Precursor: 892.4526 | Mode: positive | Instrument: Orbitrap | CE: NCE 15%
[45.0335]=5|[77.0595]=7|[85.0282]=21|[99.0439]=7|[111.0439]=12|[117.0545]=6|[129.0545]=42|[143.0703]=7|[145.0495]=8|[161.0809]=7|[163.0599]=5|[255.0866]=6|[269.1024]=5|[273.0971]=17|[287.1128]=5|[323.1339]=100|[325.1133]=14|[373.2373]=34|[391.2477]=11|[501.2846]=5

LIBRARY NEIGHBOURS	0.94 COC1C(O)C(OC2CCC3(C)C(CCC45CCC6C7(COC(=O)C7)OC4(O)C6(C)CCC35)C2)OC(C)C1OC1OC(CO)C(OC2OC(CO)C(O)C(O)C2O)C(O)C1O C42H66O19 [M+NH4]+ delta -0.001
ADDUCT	[M+NH4]+
NEUTRAL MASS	874.4198
FORMULA	C42H66O19
CLASS	Steroid lactones
SMILES	COC1C(O)C(OC2CCC3(C)C(CCC4C3CCC35COC6(COC(=O)C6)C3CCC45O)C2)OC(C)C1OC1OC(CO)C(OC2OC(CO)C(O)C(O)C2O)C(O)C1O
